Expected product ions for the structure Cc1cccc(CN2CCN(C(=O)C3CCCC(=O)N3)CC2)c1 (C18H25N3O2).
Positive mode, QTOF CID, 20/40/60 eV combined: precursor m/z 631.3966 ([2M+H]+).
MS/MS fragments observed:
above 30% of base peak: m/z 316.202 [C18H26N3O2+], 105.070 [C8H9+]
5-30%: m/z 202.123 [C13H16NO+], 191.155 [C12H19N2+]
below 5%: m/z 98.060 [C5H8NO+], 193.097 [C10H13N2O2+]
CCS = 258.4
